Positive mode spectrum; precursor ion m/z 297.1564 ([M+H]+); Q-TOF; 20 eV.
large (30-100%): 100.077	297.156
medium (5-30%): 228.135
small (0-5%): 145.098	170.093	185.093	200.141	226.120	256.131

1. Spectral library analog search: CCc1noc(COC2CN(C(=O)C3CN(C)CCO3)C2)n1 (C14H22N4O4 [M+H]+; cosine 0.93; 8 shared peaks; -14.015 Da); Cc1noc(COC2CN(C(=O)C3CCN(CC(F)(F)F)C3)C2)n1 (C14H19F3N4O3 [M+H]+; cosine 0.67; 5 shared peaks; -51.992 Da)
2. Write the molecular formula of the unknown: C13H20N4O4
3. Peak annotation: 228.135 C10H18N3O3+; 145.098 C6H13N2O2+; 100.077 C5H10NO+
4. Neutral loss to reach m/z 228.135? C3H3NO
5. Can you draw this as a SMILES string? Cc1noc(COC2CN(C(=O)C3CN(C)CCO3)C2)n1
